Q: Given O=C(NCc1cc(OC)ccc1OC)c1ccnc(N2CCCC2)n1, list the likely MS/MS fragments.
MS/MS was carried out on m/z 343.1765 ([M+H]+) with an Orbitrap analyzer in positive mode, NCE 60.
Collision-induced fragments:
peak 228.0586 0.082, peak 166.0840 0.082, peak 151.0757 0.123 "C9H11O2+", peak 150.1027 0.632 "C8H12N3+", peak 148.0873 0.161 "C8H10N3+", peak 139.0757 0.147 "C8H11O2+",
peak 123.0806 0.133 "C8H11O+", peak 121.0650 1.000 "C8H9O+", peak 108.0569 0.080 "C7H8O+", peak 95.0492 0.178 "C6H7O+", peak 91.0543 0.596 "C7H7+", peak 77.0387 0.085 "C6H5+"
